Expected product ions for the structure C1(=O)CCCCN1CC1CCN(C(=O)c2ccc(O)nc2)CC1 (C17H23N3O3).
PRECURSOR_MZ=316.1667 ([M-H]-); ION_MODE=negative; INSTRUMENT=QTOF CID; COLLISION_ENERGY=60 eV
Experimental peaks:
93.0211:100[C5H3NO-] 110.0231:6 119.0242:6[C6H3N2O-] 135.0230:3 137.0367:3[C6H5N2O2-] 149.0358:13[C7H5N2O2-] 161.0351:13[C8H5N2O2-] 203.0836:18[C11H11N2O2-] 217.0927:6 286.1216:4[C15H16N3O3-] 314.1512:4
Collision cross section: 189.7
